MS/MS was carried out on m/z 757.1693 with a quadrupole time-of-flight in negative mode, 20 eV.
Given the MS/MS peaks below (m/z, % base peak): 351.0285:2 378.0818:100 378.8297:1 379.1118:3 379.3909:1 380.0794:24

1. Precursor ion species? [2M-H]-
2. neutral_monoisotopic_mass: 379.0899
3. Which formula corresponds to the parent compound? C18H16ClF2N3O2
